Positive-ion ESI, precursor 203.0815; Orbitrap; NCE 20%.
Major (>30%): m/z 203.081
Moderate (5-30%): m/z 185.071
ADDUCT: [M+H]+
FORMULA: C11H10N2O2
FRAGMENTS: 185.071 C11H9N2O+
RDBE: 8
GROUPS: carboxylic acid; benzene ring; pyrazole
SMILES: Cn1nc(C(=O)O)cc1-c1ccccc1
